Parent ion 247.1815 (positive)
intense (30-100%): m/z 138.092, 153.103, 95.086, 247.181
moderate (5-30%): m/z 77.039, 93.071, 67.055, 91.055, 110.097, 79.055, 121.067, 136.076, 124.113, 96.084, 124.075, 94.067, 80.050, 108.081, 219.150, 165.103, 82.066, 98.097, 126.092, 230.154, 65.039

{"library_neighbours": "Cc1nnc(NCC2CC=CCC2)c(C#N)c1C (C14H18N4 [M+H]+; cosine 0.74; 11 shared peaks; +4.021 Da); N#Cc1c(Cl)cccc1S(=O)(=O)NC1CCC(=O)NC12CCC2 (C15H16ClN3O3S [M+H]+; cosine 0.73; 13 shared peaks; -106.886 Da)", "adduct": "[M+H]+", "candidate_formulas": "C12H23FN2O2 (-0.5 ppm), C14H27ClO (-3.3 ppm), C15H22N2O (+4.1 ppm); 5 CHNOPSFCl formulas within 10 ppm", "formula": "C15H22N2O", "name": "(1-{spiro[2.2]pentan-1-yl}ethyl)[(4,5,6,7-tetrahydro-1,2-benzoxazol-3-yl)methyl]amine", "smiles": "CC(NCc1noc2c1CCCC2)C1CC12CC2", "instrument": "Bruker timsTOF Pro 2", "collision_energy": "20/40/60 eV combined"}
